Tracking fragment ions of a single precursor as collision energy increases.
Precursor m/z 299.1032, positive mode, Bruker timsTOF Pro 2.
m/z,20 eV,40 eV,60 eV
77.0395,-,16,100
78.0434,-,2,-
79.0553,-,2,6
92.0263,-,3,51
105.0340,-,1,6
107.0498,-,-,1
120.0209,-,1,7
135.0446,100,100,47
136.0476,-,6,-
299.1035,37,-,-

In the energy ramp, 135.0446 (C8H7O2+) starts as the base peak and 77.0395 (C6H5+) ends as it.
1. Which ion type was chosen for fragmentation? [M+H]+
2. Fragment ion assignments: 135.0446 C8H7O2+, 92.0263 C6H4O+, 77.0395 C6H5+
3. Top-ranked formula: C16H14N2O4
4. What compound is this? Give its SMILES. COc1ccccc1C(=O)Nc1ccc2c(c1)OCC(=O)N2
